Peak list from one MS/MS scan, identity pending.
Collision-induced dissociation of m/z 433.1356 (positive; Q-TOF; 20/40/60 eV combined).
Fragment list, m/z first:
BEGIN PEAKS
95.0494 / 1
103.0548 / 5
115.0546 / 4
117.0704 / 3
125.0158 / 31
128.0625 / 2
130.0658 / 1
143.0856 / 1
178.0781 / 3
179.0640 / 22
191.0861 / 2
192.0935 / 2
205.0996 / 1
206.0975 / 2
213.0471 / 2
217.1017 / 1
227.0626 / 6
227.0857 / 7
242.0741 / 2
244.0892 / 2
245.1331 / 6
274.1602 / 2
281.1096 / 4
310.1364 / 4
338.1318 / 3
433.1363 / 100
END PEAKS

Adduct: [M+H]+
Neutral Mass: 432.1274
Precursor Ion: C22H26ClN2O3S+
Fragments: 310.1364 C20H21ClN+, 179.0640 C9H11N2S+, 125.0158 C7H6Cl+, 115.0546 C9H7+, 103.0548 C8H7+
Diagnostic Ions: 125.0158 = chlorobenzyl
Formula: C22H25ClN2O3S
Rdbe: 11
Groups: amide; sulfonamide; benzene ring; aryl chloride
Smiles: N1(C(=O)C2(c3cccc(Cl)c3)CCCC2)CCc2c(cccc2S(=O)(=O)NC)C1
